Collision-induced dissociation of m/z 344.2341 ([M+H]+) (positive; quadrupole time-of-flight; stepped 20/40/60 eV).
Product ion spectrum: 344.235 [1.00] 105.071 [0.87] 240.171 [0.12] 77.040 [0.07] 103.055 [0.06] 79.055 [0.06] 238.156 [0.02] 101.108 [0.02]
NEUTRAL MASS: 343.2260
FORMULA: C20H29N3O2
SMILES: Cc1ccccc1CN1CCCN(C(=O)CC2CCCC(=O)N2)CC1
